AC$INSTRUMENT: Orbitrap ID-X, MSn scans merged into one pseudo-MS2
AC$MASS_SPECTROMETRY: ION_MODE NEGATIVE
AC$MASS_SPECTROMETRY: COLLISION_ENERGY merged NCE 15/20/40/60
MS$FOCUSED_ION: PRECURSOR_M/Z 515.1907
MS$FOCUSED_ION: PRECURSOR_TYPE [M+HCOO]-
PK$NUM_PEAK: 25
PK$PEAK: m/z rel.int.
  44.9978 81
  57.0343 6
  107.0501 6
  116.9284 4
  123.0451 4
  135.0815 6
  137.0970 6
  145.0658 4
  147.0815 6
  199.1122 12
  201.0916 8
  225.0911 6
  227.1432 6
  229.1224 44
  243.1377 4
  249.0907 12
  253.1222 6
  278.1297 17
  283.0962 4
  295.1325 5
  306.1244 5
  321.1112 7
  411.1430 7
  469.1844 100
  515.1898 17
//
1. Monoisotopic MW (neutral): 470.1941
2. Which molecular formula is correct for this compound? C26H30O8
3. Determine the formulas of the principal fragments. 469.1844 C26H29O8-; 229.1224 C15H17O2-; 44.9978 CHO2-
4. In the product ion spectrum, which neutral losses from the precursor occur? CH2O2 (formic acid from the adduct) to 469.1844
5. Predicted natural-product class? Terpenoids > Triterpenoids
6. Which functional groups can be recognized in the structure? lactone; ketone; furan; epoxide
7. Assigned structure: CC1(C)OC2CC(=O)OCC23C1CC(=O)C1(C)C3CCC2(C)C(c3ccoc3)OC(=O)C3OC321
8. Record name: Limonin
